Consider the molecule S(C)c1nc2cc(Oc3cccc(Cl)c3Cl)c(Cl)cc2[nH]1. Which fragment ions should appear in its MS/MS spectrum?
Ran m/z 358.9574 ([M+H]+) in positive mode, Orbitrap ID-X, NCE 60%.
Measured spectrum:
mzs = [163.0326, 165.0215, 170.9780, 182.9779, 196.9935, 198.0014, 198.9728, 242.0241, 250.9899, 272.9885, 273.9962, 275.9852, 276.9932, 280.9703, 308.9653, 343.9339];
intensities = [75, 171, 107, 29, 33, 95, 348, 92, 135, 36, 999, 43, 50, 26, 62, 61];
